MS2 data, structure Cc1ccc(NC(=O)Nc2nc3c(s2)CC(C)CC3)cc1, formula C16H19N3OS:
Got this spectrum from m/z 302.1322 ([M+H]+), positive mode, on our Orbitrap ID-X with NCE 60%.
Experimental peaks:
strong (>30%): 169.079 [C8H13N2S+]
medium (5-30%): 46.995 62.018 93.070 [C7H9+] 113.017 [C4H5N2S+] 127.032 [C5H7N2S+] 195.059 [C9H11N2OS+]
weak (<5%): 61.010
